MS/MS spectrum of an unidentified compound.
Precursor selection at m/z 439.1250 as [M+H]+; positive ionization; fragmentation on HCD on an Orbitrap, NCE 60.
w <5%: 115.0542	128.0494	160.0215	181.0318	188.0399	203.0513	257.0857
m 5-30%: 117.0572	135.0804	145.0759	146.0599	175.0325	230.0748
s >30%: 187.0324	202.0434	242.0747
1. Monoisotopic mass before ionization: 438.1184
2. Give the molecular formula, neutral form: C22H22N4O2S2
3. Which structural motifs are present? sulfonamide, benzene ring, imidazole
4. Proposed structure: CCc1nn2c(CNS(=O)(=O)c3ccc4c(c3)CCC4)c(-c3ccccc3)nc2s1
5. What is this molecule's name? N-({2-ETHYL-6-PHENYLIMIDAZO[2,1-B][1,3,4]THIADIAZOL-5-YL}METHYL)-2,3-DIHYDRO-1H-INDENE-5-SULFONAMIDE
